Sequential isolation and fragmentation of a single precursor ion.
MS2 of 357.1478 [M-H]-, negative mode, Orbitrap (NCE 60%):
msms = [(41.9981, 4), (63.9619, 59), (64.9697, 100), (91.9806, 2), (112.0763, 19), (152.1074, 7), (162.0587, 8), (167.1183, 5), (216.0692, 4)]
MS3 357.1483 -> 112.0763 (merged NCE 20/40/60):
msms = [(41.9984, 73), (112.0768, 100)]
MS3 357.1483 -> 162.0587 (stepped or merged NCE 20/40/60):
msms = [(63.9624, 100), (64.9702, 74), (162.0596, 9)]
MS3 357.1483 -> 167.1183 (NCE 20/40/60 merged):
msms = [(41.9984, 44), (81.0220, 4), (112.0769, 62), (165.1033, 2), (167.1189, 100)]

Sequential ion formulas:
C16H25N2O5S- -(C10H15NO4S)-> C6H10NO-
C16H25N2O5S- -(C10H13NO3)-> C6H12NO2S-
{"formula": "C16H26N2O5S", "smiles": "CCC1C(C(=O)O)CCN1S(=O)(=O)C1CN(C(=O)C2CCCC2)C1", "name": "1-[(1-cyclopentanecarbonylazetidin-3-yl)sulfonyl]-2-ethylpyrrolidine-3-carboxylic acid"}
